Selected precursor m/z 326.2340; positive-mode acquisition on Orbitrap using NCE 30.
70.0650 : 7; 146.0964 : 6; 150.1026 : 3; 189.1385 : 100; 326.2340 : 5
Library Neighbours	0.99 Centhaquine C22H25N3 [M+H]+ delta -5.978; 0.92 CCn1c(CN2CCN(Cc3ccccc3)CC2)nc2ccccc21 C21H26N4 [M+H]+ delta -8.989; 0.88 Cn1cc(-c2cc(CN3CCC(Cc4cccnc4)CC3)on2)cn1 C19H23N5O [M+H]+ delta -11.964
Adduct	[M+H]+
Candidate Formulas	C19H27N5 (+0.2 ppm), C15H32FNO5 (+0.8 ppm), C16H28FN5O (-3.3 ppm); 5 CHNOPSFCl formulas within 5 ppm
Formula	C19H27N5
Fragments	189.1385 C12H17N2+, 146.0964 C10H12N+, 70.0650 C4H8N+
Smiles	Cc1ccccc1N1CCN(CCc2nnc3n2CCCC3)CC1
Name	Dapiprazole
